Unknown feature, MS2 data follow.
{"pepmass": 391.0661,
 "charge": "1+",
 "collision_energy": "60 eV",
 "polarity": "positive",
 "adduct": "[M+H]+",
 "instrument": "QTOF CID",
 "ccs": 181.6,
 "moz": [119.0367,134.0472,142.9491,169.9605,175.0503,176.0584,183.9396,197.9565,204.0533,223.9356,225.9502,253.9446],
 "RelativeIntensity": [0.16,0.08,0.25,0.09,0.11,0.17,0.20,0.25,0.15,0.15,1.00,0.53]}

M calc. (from [M+H]+): 391.0661 - 1.0073 = 390.0588 Da
The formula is C18H19BrN2O3 (+2.4 ppm, RDBE 10).
Reading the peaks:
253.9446 C9H5BrNO3+, loss of C9H15N
225.9502 C8H5BrNO2+, loss of C10H15NO
197.9565 C7H5BrNO+, loss of C11H15NO2
183.9396 C6H3BrNO+, loss of C12H17NO2
142.9491 C5H4Br+, loss of C13H16N2O3
Fragment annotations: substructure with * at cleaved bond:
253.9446 *C(=O)c1cc2c(cc1Br)NC(=O)CO2
225.9502 *c1cc2c(cc1Br)NC(=O)CO2
Confirmed: C1(C2CC2)CN(C(=O)c2cc3c(cc2Br)NC(=O)CO3)C1C1CC1 (C18H19BrN2O3).
